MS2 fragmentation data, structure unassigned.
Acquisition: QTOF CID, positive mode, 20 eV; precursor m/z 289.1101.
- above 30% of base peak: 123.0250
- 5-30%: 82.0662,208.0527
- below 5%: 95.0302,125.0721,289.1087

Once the [M+H]+ adduct is accounted for, M = 289.1101 - 1.0073 = 288.1028 Da.
Mass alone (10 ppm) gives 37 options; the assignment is C14H13FN4O2, error +2.0 ppm, RDBE 10.
Fragment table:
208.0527 C9H7FN3O2+, loss of C5H7N
95.0302 C6H4F+, loss of C8H10N4O2
82.0662 C5H8N+, loss of C9H6FN3O2
Confirmed: CCC(CC#N)NC(=O)c1noc(-c2ccc(F)cc2)n1 (C14H13FN4O2).
